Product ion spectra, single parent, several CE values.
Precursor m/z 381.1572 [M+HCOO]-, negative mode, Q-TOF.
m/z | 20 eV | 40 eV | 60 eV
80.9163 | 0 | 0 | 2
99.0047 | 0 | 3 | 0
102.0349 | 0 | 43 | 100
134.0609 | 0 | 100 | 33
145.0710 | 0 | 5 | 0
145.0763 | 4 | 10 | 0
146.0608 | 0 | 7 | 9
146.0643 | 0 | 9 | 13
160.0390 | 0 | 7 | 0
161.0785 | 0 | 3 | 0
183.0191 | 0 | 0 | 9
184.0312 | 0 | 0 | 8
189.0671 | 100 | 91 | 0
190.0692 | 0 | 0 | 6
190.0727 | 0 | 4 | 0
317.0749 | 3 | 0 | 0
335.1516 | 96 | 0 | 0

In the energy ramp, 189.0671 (C10H9N2O2-) starts as the base peak and 102.0349 (C7H4N-) ends as it.
FORMULA: C19H20N4O2
SMILES: CN(Cc1cccc(C#N)c1)C(=O)NCCc1cccc(C(N)=O)c1
